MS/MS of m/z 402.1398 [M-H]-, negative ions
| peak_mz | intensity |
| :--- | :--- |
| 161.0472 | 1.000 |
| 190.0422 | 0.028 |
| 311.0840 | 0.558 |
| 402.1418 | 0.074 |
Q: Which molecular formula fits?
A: C22H21N5OS
Q: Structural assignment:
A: Cc1cnc(C(=O)Nc2nc(-c3cc(C)n(Cc4ccccc4)c3C)cs2)cn1
Q: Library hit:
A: N-[4-(1-benzyl-2,5-dimethyl-1H-pyrrol-3-yl)-1,3-thiazol-2-yl]-5-methylpyrazine-2-carboxamide
Q: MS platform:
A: Bruker timsTOF Pro 2
Q: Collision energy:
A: 40 eV
Q: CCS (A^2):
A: 214.4
